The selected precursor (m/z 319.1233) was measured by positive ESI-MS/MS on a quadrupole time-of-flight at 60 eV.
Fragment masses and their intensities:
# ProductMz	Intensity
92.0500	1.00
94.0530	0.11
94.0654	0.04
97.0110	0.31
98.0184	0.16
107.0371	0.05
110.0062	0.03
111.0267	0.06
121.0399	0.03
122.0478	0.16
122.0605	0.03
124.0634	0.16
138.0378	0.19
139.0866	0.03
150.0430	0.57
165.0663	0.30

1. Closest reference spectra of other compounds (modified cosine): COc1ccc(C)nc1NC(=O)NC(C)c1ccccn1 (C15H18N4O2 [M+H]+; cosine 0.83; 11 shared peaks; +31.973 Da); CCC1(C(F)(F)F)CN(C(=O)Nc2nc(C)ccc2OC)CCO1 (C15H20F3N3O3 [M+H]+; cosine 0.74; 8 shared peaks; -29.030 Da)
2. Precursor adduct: [M+H]+
3. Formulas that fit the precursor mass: C15H18N4O2S (+3.1 ppm), C12H24F2O3S2 (+8.0 ppm), C14H23Cl2F3 (+9.8 ppm); 59 CHNOPSFCl formulas within 10 ppm
4. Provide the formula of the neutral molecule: C15H18N4O2S
5. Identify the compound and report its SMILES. c1(OC)ccc(C)nc1NC(=O)NCc1nc(C2CC2)cs1
